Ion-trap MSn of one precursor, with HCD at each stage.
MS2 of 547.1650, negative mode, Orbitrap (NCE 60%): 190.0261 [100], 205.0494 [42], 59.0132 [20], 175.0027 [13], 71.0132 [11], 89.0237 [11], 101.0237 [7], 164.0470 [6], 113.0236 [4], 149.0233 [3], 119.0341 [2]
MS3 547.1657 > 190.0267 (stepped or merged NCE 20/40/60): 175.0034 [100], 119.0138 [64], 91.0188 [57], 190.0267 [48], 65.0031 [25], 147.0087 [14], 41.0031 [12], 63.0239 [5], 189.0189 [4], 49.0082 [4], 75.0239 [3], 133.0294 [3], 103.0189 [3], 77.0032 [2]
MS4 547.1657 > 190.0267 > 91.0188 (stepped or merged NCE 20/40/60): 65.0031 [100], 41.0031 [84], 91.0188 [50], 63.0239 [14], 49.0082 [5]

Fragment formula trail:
C23H31O15- -(C13H25O11)-> C10H6O4- -(C4H3O3)-> C6H3O-
adduct	[M-H]-
formula	C23H32O15
smiles	COc1cc(C=CC(=O)OC2C(O)C(CO)OC2(CO)OC2OC(CO)C(O)C(O)C2O)cc(OC)c1O
name	Sibiricose A6
